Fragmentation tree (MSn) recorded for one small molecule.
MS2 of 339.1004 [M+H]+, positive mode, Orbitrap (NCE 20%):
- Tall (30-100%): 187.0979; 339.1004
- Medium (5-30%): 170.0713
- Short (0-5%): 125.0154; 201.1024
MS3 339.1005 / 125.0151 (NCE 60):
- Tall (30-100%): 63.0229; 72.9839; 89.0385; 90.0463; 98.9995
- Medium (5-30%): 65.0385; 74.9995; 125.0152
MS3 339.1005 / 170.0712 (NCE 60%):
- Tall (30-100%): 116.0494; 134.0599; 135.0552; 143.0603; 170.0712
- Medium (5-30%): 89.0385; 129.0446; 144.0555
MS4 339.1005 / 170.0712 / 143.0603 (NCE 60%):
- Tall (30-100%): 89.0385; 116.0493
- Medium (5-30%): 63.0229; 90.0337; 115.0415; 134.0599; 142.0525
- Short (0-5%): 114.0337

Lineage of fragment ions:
C18H16ClN4O+, minus C11H10N4O gives C7H6Cl+
C18H16ClN4O+, minus C8H8ClNO gives C10H8N3+, minus CHN gives C9H7N2+
Q: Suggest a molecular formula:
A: C18H15ClN4O
Q: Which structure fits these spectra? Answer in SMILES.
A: O=C(Cc1ccc(Cl)cc1)NCc1nccnc1-c1cccnc1
